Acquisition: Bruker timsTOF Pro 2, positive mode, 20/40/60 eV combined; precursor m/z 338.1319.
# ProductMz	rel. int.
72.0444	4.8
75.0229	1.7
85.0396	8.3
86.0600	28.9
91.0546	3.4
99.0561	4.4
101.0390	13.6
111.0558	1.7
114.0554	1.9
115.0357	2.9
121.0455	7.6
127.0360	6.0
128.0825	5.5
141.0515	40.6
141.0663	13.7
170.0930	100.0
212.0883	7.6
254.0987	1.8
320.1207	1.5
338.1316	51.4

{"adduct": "[M+H]+", "formula": "C16H17F2N3O3", "smiles": "Cc1nnc(C2CN(C(=O)CCc3cccc(F)c3F)CCO2)o1", "name": "3-(2,3-difluorophenyl)-1-[2-(5-methyl-1,3,4-oxadiazol-2-yl)morpholin-4-yl]propan-1-one"}
